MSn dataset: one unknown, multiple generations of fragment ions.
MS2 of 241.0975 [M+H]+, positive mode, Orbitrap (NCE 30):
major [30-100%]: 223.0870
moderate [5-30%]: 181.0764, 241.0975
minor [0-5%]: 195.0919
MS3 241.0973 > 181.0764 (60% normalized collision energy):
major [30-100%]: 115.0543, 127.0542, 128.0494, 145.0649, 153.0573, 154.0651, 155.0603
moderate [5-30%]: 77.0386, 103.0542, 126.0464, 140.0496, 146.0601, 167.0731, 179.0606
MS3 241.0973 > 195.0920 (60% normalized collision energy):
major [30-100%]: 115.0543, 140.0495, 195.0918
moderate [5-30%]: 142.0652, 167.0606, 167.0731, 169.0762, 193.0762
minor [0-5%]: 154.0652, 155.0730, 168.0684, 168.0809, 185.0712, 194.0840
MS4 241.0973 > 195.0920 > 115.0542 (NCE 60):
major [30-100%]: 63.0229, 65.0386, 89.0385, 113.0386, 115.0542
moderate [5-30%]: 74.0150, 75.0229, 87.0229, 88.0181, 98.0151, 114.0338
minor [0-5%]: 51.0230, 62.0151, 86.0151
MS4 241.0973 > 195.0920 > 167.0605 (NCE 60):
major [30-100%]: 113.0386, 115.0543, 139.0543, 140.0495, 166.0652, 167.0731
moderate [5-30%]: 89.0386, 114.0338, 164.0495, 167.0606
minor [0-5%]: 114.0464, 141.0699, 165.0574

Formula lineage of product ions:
C14H13N2O2+ -(C2H4O2)-> C12H9N2+
C14H13N2O2+ -(CH2O2)-> C13H11N2+ -(C2H4)-> C11H7N2+
{"formula": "C14H12N2O2", "smiles": "O=C(O)CCc1nccc2c1[nH]c1ccccc12", "name": "3-(9H-pyrido(3,4-b)indol-1-yl)propanoic acid"}
